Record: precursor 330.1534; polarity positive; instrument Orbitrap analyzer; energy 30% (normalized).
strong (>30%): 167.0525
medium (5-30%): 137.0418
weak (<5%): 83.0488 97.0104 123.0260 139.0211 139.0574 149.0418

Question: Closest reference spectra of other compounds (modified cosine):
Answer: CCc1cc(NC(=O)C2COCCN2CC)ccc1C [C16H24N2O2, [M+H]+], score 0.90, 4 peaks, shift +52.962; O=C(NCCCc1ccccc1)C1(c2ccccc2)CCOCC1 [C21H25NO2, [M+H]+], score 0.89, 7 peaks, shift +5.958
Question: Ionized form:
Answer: [M+H]+
Question: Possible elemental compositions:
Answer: C16H24FNO3S (+0.1 ppm), C19H23NO2S (+3.6 ppm), C15H23NO7 (-4.0 ppm); 21 CHNOPSFCl formulas within 5 ppm
Question: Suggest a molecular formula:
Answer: C19H23NO2S
Question: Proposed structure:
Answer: Cc1cc(C)c(NC(=O)C2(c3cccs3)CCOCC2)c(C)c1
